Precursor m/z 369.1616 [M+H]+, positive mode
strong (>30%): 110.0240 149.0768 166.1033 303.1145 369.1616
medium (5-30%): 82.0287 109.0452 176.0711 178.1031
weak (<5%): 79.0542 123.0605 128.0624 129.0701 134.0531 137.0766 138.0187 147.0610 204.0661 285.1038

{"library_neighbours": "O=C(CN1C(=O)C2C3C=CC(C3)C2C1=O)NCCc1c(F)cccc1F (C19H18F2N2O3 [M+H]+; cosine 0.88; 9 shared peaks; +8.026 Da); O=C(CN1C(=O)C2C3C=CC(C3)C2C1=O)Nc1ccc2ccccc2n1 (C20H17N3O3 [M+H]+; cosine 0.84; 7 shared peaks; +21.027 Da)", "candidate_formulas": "C9H24F3N6O4P (-1.5 ppm), C21H21FN2O3 (+1.9 ppm), C14H29N2O5PS (+2.3 ppm), C17H20N8S (+3.2 ppm), C21H21F5 (-5.5 ppm); 83 CHNOPSFCl formulas within 10 ppm", "formula": "C21H21FN2O3", "fragments": "303.1145 C16H16FN2O3+; 178.1031 C11H13FN+; 176.0711 C10H10NO2+; 166.1033 C10H13FN+; 149.0768 C10H10F+; 110.0240 C5H4NO2+; 109.0452 C7H6F+; 82.0287 C4H4NO+", "rdbe": "12", "smiles": "CC1c2ccc(F)cc2CCN1C(=O)CN1C(=O)C2C3C=CC(C3)C2C1=O", "instrument": "Bruker timsTOF Pro 2", "collision_energy": "stepped 20/40/60 eV", "ccs": "183.2"}
